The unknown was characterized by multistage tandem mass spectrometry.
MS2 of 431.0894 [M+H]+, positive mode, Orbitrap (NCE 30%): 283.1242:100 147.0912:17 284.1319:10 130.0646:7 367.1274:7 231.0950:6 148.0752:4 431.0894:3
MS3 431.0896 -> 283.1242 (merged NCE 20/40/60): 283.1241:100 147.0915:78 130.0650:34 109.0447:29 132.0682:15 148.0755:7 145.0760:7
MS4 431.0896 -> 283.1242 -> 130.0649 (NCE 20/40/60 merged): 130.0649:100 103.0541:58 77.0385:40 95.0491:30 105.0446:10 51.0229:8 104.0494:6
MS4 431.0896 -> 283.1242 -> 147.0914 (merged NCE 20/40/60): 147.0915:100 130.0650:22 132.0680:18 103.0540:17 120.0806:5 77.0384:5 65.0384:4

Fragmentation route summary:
C21H20FN2O3S2+ -(C4H4O2S2)-> C17H16FN2O+ -(C8H8FNO)-> C9H8N+
C21H20FN2O3S2+ -(C4H4O2S2)-> C17H16FN2O+ -(C8H5FO)-> C9H11N2+
1. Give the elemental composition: C21H19FN2O3S2
2. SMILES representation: O=C(Cc1ccc(F)cc1)Nc1ccc2c(c1)N(S(=O)(=O)c1cccs1)CCC2
